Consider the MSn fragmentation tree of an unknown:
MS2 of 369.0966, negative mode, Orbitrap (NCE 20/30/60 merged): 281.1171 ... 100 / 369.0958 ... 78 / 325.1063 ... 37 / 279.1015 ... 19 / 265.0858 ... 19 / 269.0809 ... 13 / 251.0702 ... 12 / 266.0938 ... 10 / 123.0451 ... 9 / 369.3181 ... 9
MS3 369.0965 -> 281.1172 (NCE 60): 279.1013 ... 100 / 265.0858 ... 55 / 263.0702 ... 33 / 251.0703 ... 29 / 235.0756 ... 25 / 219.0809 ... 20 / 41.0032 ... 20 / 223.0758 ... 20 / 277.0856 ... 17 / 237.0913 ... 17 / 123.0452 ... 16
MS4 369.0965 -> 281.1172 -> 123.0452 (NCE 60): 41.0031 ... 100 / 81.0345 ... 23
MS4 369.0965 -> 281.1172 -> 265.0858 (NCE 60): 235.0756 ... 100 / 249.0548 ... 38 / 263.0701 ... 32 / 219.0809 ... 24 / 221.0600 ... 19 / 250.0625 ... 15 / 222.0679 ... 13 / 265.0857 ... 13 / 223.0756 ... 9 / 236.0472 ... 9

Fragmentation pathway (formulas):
C20H17O7- -(C2O4)-> C18H17O3- -(C11H10O)-> C7H7O2-
C20H17O7- -(C2O4)-> C18H17O3- -(CH4)-> C17H13O3-
Q: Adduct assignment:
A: [M-H]-
Q: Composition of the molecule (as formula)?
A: C20H18O7
Q: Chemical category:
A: Phenylpropanoids and polyketides / Depsides and depsidones
Q: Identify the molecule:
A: aspergillusidone A
Q: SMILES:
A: CC=C(C)c1c2c(c(C)c(O)c1C(=O)O)OC(=O)c1c(C)cc(O)cc1O2
